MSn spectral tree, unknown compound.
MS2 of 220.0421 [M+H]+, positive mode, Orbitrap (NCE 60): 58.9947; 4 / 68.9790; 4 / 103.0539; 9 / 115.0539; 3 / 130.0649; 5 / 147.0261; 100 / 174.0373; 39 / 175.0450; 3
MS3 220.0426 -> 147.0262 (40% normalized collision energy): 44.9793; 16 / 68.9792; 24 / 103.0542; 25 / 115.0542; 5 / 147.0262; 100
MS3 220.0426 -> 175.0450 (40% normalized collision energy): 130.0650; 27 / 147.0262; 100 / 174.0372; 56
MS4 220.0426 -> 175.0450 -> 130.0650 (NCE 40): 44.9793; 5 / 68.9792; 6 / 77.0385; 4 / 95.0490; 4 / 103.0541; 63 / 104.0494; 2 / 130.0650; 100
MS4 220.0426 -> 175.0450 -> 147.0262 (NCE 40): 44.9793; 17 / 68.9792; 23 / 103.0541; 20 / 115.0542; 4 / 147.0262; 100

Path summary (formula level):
C11H10NO2S+ -(CHO2)-> C10H9NS+ -(CHS)-> C9H8N+
C11H10NO2S+ -(CHO2)-> C10H9NS+ -(CH2N)-> C9H7S+
{"formula": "C11H9NO2S", "smiles": "O=C(O)Cc1scnc1-c1ccccc1"}
